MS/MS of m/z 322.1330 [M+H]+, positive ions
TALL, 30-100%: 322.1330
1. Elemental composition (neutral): C14H19N5O2S
2. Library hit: N-methyl-N-(1-{pyrido[3,4-d]pyrimidin-4-yl}piperidin-3-yl)methanesulfonamide
3. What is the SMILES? CN(C1CCCN(c2ncnc3cnccc23)C1)S(C)(=O)=O
4. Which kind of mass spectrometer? Orbitrap ID-X
5. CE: NCE 20%
